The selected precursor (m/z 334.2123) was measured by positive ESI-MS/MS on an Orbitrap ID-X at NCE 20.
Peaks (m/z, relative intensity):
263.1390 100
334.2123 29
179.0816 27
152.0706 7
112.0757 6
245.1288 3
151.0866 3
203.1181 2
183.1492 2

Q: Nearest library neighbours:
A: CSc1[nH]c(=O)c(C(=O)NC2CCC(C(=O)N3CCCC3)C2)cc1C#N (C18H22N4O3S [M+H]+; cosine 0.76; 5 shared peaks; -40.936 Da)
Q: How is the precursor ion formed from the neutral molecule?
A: [M+H]+
Q: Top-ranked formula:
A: C18H27N3O3
Q: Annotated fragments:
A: 263.1390 C14H19N2O3+, 179.0816 C9H11N2O2+, 152.0706 C8H10NO2+
Q: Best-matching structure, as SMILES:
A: COC(=O)C(c1cccnc1)N1CCC(CO)(NCC2CC2)CC1
